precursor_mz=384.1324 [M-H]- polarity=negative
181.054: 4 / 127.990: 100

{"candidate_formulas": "C12H25Cl2N7O3 (+0.2 ppm), C15H28FNO5S2 (+1.0 ppm), C17H24ClN3O5 (-2.0 ppm), C18H19N5O5 (+2.7 ppm); 104 CHNOPSFCl formulas within 10 ppm", "formula": "C17H24ClN3O5", "smiles": "CN(C)C(=O)COCC1CN(c2ncc(C(=O)O)cc2Cl)CC(C)(C)O1", "instrument": "Bruker timsTOF Pro 2", "collision_energy": "60 eV", "ccs": "225.8"}
